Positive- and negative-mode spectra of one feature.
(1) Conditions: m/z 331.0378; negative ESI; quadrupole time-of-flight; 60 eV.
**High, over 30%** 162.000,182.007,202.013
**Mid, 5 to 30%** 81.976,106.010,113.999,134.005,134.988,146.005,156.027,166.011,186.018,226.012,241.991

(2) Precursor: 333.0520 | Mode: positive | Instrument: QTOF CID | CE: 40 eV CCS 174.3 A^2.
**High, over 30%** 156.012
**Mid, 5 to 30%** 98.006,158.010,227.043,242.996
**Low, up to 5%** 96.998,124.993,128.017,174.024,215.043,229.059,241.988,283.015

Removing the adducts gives 332.0451 from 331.0378 as [M-H]-, 332.0447 from 333.0520 as [M+H]+.
FORMULA	C13H11F3N2O3S
FRAGMENTS	from the [M-H]- precursor, 166.011 C8H2F2NO-, 162.000 C8HFNO2-, 156.027 C7H4F2NO-, 134.005 C7HFNO-, 81.976 C3NS-
SMILES	COCc1nc(C(=O)Nc2cc(C(F)(F)F)ccc2O)cs1
